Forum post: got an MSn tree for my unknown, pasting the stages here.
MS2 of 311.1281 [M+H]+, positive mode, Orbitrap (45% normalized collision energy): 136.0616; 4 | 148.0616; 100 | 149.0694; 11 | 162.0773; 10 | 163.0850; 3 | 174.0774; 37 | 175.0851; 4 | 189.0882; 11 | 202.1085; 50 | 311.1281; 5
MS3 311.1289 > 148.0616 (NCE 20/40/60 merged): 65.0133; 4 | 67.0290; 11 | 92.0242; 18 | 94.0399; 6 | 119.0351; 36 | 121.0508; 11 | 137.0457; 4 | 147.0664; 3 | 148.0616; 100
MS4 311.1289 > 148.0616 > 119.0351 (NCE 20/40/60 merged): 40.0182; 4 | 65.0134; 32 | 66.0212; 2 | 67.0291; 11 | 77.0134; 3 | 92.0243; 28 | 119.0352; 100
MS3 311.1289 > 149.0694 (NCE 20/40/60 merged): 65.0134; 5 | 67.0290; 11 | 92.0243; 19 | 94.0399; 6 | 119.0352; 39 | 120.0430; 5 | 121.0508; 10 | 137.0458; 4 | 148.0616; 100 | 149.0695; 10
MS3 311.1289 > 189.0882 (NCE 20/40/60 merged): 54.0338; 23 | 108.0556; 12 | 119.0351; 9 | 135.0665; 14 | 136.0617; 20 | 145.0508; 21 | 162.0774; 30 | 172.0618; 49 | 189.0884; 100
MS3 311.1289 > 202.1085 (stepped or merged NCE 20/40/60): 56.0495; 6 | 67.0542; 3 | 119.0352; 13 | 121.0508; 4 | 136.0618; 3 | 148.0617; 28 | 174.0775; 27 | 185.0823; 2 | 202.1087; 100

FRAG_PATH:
C12H19N6O2S+ -(C6H13NO2S)-> C6H6N5+ -(CH3N)-> C5H3N4+
C12H19N6O2S+ -(C6H12NO2S)-> C6H7N5+
C12H19N6O2S+ -(C4H10O2S)-> C8H9N6+
C12H19N6O2S+ -(C2H7NO2S)-> C10H12N5+
Q: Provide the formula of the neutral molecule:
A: C12H18N6O2S
Q: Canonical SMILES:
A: CCS(=O)(=O)NC1CCN(c2ncnc3nc[nH]c23)CC1
